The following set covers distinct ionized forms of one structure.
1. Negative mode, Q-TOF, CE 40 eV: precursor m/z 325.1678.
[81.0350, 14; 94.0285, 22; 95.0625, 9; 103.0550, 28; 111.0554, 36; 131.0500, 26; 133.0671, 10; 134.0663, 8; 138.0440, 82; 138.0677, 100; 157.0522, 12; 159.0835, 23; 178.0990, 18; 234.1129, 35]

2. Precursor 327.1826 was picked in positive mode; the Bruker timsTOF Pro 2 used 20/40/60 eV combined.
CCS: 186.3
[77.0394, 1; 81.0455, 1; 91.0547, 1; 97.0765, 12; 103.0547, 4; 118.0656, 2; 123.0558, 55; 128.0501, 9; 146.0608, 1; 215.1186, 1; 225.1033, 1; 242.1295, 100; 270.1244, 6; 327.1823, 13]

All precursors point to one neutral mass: 326.1751 from 325.1678 as [M-H]-, 326.1753 from 327.1826 as [M+H]+.
Formula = C18H22N4O2
Fragments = from the [M+H]+ precursor, 270.1244 C15H16N3O2+, 242.1295 C14H16N3O+, 128.0501 C9H6N+, 123.0558 C6H7N2O+, 97.0765 C5H9N2+
Smiles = O=C(NC1CC1)C(Cc1ccccc1)NC(=O)c1cc(C)nn1C
